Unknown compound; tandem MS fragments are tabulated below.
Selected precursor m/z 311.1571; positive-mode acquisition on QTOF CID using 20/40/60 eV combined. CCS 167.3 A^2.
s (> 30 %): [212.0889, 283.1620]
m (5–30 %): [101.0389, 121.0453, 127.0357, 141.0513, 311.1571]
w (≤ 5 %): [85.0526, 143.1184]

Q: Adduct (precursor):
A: [M+H]+
Q: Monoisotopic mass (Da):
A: 310.1493
Q: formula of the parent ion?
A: C16H21F2N2O2+
Q: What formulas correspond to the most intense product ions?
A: 283.1620 C15H21F2N2O+; 212.0889 C11H12F2NO+; 141.0513 C8H7F2+; 127.0357 C7H5F2+; 121.0453 C8H6F+; 101.0389 C8H5+
Q: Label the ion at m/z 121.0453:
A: C8H6F+
Q: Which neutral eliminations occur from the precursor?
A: CO (carbon monoxide) to 283.1620
Q: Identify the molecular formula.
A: C16H20F2N2O2
Q: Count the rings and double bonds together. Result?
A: 7
Q: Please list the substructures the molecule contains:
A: amide, lactam, benzene ring, piperazine, aryl fluoride
Q: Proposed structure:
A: CC(C)C1C(=O)NCCN1C(=O)CCc1cc(F)ccc1F
